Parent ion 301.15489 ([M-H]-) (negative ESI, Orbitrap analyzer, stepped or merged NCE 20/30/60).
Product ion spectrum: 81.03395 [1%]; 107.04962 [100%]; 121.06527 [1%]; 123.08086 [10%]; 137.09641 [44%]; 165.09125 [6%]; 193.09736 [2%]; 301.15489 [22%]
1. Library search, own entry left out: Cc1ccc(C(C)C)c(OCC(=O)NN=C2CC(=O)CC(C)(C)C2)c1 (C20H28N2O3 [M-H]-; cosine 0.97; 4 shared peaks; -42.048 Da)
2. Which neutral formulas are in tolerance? C12H23ClN6O (-0.1 ppm), C14H26ClF3O (-0.9 ppm), C10H19FN8O2 (+2.2 ppm), C17H22N2O3 (-2.9 ppm), C17H25ClF2 (+2.9 ppm); 11 CHNOPSFCl formulas within 5 ppm
3. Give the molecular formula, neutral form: C17H22N2O3
4. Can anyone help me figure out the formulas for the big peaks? 123.08086 C8H11O-, 107.04962 C7H7O-
5. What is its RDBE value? 8
6. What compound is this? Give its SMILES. Cc1ccccc1OCC(=O)NN=C1CC(=O)CC(C)(C)C1
